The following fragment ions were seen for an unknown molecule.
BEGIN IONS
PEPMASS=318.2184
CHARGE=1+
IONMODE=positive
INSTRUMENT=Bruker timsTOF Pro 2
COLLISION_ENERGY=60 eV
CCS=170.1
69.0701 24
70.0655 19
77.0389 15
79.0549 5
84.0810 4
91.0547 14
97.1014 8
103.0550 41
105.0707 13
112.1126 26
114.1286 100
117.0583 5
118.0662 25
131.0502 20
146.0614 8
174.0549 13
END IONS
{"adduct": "[M+H]+", "neutral_mass": "317.2103", "precursor_ion": "C18H28N3O2+", "fragments": "114.1286 C7H16N+; 112.1126 C7H14N+; 103.0550 C8H7+", "diagnostic_ions": "91.0547 = benzyl/tropylium, 77.0389 = phenyl", "formula": "C18H27N3O2", "rdbe": "7", "groups": "amide; urea; benzene ring; piperidine", "smiles": "CNC(=O)c1cccc(CCNC(=O)N2CCC(C)CC2C)c1"}
